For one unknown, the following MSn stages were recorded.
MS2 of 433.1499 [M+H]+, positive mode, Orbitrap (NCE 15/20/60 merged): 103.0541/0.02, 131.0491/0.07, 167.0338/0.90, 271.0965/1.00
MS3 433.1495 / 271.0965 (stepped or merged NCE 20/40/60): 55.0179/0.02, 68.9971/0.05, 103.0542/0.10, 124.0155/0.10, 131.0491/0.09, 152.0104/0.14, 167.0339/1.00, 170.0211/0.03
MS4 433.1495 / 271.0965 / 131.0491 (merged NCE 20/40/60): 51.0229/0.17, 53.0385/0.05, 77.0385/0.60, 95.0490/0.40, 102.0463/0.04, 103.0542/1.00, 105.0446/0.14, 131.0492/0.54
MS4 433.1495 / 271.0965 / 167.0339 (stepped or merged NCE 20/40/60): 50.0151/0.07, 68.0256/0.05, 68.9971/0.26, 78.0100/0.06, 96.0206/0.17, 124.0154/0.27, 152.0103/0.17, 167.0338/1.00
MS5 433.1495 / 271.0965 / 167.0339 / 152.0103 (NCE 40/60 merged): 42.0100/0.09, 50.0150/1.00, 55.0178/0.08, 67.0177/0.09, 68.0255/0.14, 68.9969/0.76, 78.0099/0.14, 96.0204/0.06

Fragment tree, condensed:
C22H25O9+, minus C6H10O5 gives C16H15O4+, minus C7H8O3 gives C9H7O+
C22H25O9+, minus C6H10O5 gives C16H15O4+, minus C8H8 gives C8H7O4+, minus CH3 gives C7H4O4+
Which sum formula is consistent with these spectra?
C22H24O9
In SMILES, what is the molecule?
COc1cc(OC2OC(CO)C(O)C(O)C2O)cc2c1C(=O)CC(c1ccccc1)O2
Putative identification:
5-MethoxyPinocembroside
